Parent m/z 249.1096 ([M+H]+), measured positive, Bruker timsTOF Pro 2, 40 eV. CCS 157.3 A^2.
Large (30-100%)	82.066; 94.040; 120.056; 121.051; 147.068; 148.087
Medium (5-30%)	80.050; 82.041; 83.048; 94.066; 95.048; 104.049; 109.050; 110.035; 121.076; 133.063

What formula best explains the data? C10H12N6O2. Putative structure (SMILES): C1CC(C(=O)O)CCN1c1cncc2nnnn12.
